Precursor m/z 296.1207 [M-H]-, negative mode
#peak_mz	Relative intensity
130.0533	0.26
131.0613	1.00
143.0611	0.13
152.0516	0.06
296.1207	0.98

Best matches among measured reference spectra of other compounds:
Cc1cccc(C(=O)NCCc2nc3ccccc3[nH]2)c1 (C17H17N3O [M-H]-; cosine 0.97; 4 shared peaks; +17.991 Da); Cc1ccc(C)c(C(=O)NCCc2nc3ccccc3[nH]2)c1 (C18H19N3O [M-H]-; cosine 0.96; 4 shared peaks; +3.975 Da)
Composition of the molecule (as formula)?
C17H16FN3O
Which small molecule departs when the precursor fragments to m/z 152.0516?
C9H8N2
Functional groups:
amide, benzene ring, imidazole, aryl fluoride
Compound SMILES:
Cc1ccc(C(=O)NCCc2nc3ccccc3[nH]2)cc1F
Which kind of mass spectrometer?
Bruker timsTOF Pro 2
CE:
stepped 20/40/60 eV
CCS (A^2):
193.9
